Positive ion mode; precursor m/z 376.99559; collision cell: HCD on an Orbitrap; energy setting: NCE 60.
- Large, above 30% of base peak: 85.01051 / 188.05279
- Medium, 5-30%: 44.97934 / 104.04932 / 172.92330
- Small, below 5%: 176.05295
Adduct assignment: [M+H]+
Empirical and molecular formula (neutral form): C16H13BrN2O2S
Structure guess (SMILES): N(CCc1csc(-c2ccccc2)n1)C(=O)c1ccc(Br)o1
